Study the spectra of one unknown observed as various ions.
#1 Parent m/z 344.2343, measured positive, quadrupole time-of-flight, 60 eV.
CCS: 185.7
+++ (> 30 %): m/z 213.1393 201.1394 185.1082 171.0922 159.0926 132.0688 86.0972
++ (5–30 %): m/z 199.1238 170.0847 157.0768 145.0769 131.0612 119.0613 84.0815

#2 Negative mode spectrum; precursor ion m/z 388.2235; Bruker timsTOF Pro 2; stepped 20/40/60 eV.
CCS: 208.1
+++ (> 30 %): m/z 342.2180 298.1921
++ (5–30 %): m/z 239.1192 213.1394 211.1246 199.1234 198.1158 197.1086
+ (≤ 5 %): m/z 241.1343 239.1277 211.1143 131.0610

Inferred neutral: 343.2270 from 344.2343 as [M+H]+; 343.2253 from 388.2235 as [M+HCOO]-
Formula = C20H29N3O2
Fragments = from the [M+HCOO]- precursor, 342.2180 C20H28N3O2-, 298.1921 C18H24N3O-, 239.1192 C15H15N2O-, 213.1394 C14H17N2-, 199.1234 C13H15N2-
Smiles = CCN(CC(C)O)C(=O)Cn1c(C2CCCCC2)nc2ccccc21
